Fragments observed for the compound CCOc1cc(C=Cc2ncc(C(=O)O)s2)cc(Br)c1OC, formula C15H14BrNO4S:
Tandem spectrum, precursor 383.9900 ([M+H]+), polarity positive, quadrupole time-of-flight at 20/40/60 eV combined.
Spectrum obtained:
218.027 9
233.015 8
246.023 12 C12H8NO3S+
261.010 15
274.018 7 C13H8NO4S+
276.033 29 C13H10NO4S+
304.065 36 C15H14NO4S+
339.929 13 C12H7BrNO4S+
353.944 15 C13H9BrNO4S+
383.990 100 C15H15BrNO4S+
